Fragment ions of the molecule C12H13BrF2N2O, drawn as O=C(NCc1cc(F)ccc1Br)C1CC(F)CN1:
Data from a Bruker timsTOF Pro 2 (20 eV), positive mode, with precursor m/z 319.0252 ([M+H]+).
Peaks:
30-100%:
88.0561; 203.9824; 319.0253
5-30%:
186.9556
0-5%:
68.0503
CCS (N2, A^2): 163.8
